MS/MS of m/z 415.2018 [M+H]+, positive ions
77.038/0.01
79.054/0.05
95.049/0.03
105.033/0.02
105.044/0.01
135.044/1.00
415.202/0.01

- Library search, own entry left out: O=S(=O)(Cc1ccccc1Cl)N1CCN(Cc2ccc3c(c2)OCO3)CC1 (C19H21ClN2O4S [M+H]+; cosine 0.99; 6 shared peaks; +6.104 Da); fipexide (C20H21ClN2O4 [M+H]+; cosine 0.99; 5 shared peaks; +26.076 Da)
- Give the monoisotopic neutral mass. 414.1943
- Elemental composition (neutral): C26H26N2O3
- What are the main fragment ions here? 135.044 C8H7O2+, 79.054 C6H7+
- Groups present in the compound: amide, tertiary amine, benzene ring, piperazine
- Identify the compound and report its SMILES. O=C(C(c1ccccc1)c1ccccc1)N1CCN(Cc2ccc3c(c2)OCO3)CC1
- Instrument: Orbitrap ID-X
- Energy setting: stepped or merged NCE 20/30/60
